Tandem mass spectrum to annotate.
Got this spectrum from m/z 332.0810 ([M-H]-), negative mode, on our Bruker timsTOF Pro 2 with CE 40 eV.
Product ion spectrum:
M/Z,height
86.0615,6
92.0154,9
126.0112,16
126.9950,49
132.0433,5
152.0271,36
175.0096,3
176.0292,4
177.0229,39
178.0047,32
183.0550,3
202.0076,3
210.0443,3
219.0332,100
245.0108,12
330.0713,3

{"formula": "C16H16ClN3O3", "smiles": "O=C(Nc1ccnc(Oc2ccccc2Cl)c1)N1CCC1CO", "name": "N-[2-(2-chlorophenoxy)pyridin-4-yl]-2-(hydroxymethyl)azetidine-1-carboxamide"}
